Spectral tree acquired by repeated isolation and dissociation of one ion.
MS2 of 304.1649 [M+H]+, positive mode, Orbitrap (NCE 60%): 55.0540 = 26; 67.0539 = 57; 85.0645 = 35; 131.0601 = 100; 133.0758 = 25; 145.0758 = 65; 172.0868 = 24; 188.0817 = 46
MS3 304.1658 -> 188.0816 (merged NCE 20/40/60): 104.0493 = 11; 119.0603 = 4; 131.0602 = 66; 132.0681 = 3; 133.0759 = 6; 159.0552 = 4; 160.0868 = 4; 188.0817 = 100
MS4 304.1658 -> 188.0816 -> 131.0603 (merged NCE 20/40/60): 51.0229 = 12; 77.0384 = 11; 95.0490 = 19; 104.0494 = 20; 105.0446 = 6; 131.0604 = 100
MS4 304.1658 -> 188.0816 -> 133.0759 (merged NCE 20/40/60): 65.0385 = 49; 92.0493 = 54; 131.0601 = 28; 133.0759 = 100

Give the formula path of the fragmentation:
C16H22N3O3+ -(C6H12O2)-> C10H10N3O+ -(C2H3NO)-> C8H7N2+
C16H22N3O3+ -(C6H12O2)-> C10H10N3O+ -(C2HNO)-> C8H9N2+
Formula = C16H21N3O3
Smiles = COCc1nc2ccccc2n1CC(=O)NCC1CCCO1
